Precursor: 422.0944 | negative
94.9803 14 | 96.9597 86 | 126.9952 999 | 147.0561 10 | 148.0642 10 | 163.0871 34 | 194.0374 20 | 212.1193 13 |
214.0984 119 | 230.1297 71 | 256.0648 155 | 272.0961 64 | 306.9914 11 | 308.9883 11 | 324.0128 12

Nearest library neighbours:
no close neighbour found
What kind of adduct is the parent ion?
[M-H]-
Candidate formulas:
C19H22ClN3O4S (-0.7 ppm), C15H21NO13 (+0.9 ppm), C11H16F6N7O2P (+2.2 ppm), C10H21ClF2N7O5P (+4.3 ppm), C11H20ClF6N3O5 (+5.0 ppm); 114 CHNOPSFCl formulas within 5 ppm
Write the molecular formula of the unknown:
C19H22ClN3O4S
PRECURSOR_FORMULA:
C19H21ClN3O4S-
Groups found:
amide, aniline nitrogen, sulfonamide, benzene ring, aryl chloride
Can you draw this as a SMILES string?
Cc1cc2c(cc1NC(=O)C(C)(C)Oc1ccc(Cl)cc1)N(C)S(=O)(=O)N2C
MS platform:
Orbitrap ID-X
Collision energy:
NCE 60%
